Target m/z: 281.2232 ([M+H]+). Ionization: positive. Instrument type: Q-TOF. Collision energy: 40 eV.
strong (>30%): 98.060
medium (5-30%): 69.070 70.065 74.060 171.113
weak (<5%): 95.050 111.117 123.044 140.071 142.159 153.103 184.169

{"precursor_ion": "C16H29N2O2+", "formula": "C16H28N2O2", "rdbe": "4", "smiles": "C1CC(N(C)C(=O)CC2CCCC(=O)N2)CCC1(C)C"}
